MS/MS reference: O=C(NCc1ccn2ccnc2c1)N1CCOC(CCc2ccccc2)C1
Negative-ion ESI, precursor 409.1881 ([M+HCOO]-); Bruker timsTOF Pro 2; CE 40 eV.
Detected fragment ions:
103.0550, 42 = C8H7-; 115.0542, 33 = C9H7-; 117.0447, 98 = C7H5N2-; 131.0508, 168 = C9H7O-; 131.0686, 44
133.0653, 999 = C9H9O-; 144.0535, 47; 144.0583, 45; 144.0629, 24; 172.0500, 107 = C9H6N3O-
